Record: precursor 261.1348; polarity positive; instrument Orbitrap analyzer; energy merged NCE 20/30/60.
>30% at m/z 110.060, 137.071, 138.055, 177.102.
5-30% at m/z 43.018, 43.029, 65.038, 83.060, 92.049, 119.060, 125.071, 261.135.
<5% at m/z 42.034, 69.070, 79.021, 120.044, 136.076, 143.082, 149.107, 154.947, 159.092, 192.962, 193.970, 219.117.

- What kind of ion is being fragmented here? [M+H]+
- Proposed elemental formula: C13H16N4O2
- Assigned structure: Cc1cccc(C(=O)NC(C)(C)c2noc(C)n2)n1
